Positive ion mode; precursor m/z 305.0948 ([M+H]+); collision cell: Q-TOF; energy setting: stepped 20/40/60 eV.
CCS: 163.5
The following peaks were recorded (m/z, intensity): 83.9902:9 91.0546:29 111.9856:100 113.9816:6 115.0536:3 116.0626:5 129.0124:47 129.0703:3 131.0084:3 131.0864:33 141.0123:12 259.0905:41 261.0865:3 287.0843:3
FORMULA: C15H16N2O3S
SMILES: CCC(CNC(=O)c1cscn1)(C(=O)O)c1ccccc1
